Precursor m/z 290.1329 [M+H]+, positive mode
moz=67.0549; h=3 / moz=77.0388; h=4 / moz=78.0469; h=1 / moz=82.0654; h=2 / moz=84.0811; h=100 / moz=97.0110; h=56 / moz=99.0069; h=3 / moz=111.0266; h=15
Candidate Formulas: C12H20FN3O2S (-1.4 ppm), C15H19N3OS (+2.6 ppm), C13H24NO2PS (-3.2 ppm), C13H21FNO3P (+4.5 ppm), C7H18ClF2N7O (+9.3 ppm); 26 CHNOPSFCl formulas within 10 ppm
Formula: C15H19N3OS
Smiles: C(Cc1ccsc1)C(=O)N1CCCC(n2cccn2)C1
Instrument: Bruker timsTOF Pro 2
Collision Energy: 60 eV
Ccs: 158.4
